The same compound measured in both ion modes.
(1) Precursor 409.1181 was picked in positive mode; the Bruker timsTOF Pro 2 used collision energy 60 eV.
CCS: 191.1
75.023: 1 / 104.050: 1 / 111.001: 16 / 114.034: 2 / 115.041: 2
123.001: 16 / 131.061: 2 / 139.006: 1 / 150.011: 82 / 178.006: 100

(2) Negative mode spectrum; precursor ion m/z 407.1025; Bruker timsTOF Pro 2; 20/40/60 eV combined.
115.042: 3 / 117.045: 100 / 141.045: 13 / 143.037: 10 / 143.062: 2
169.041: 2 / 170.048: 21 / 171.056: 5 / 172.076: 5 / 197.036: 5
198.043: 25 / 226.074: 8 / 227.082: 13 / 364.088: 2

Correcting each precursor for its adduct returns 408.1108 from 409.1181 as [M+H]+; 408.1098 from 407.1025 as [M-H]-.
formula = C20H17ClN6O2
fragments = from the [M-H]- precursor, 197.036 C11H5N2O2-, 172.076 C11H10NO-, 143.037 C7H3N4-, 117.045 C7H5N2-
smiles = CCc1onc(-c2ccccc2Cl)c1C(=O)NCc1nnnn1-c1ccccc1
name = 3-(2-chlorophenyl)-5-ethyl-N-[(1-phenyl-1H-1,2,3,4-tetrazol-5-yl)methyl]-1,2-oxazole-4-carboxamide
